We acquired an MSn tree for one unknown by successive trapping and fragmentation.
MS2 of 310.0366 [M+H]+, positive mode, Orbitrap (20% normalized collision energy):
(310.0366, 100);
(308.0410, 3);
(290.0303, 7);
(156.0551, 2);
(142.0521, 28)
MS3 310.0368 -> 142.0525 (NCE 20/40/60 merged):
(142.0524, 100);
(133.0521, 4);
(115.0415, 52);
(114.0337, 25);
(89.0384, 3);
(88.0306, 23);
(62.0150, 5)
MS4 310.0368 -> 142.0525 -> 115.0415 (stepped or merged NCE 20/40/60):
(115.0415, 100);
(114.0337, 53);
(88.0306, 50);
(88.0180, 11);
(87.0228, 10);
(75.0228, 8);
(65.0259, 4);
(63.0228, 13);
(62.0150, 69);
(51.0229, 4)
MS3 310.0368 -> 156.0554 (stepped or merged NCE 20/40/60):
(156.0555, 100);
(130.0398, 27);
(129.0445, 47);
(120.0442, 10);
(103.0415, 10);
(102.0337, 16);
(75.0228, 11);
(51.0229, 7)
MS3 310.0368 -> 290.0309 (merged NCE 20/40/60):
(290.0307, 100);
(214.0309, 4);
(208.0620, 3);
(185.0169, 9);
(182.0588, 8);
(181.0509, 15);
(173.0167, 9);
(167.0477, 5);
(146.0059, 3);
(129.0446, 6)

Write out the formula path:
C12H7F3N5S+ -(FH)-> C12H6F2N5S+
FORMULA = C12H6F3N5S
SMILES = FC(F)(F)c1nnc2sc(-c3c[nH]c4ccccc34)nn12
